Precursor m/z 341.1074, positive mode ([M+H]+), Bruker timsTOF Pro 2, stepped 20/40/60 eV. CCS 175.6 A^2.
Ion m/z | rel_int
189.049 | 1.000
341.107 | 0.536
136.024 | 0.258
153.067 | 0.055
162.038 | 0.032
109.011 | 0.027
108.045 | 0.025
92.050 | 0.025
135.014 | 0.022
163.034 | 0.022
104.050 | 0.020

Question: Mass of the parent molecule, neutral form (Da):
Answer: 340.0994
Question: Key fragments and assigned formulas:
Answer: 189.049 C10H9N2S+, 153.067 C7H9N2O2+
Question: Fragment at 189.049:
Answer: C10H9N2S+
Question: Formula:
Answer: C17H16N4O2S
Question: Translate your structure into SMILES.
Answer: Cc1cc(C(=O)NC(C)c2nc(-c3cccnc3)cs2)cc(O)n1
